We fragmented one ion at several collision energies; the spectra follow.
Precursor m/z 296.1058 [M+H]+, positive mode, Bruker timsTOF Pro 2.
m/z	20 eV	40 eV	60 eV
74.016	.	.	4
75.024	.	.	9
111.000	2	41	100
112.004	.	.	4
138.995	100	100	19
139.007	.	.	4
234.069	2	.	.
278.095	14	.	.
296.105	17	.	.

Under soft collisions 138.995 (C7H4ClO+) leads; under hard collisions 111.000 (C6H4Cl+) leads.
1. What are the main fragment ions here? 278.095 C15H17ClNO2+; 138.995 C7H4ClO+; 111.000 C6H4Cl+
2. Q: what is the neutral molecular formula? C15H18ClNO3
3. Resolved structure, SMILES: O=C(O)CCC1CCCN(C(=O)c2cccc(Cl)c2)C1
